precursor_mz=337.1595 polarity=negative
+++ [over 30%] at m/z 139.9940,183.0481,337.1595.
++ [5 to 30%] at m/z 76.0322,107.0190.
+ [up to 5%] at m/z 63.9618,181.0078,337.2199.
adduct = [M-H]-
formula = C17H26N2O3S
fragments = 183.0481 C9H11O2S-, 139.9940 C6H4O2S-, 107.0190 C3H7O2S-, 76.0322 C6H4-
smiles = CCN1CCCC(NC(=O)c2ccc(S(=O)(=O)C(C)C)cc2)C1
instrument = Bruker timsTOF Pro 2
collision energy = stepped 20/40/60 eV
ccs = 192.0
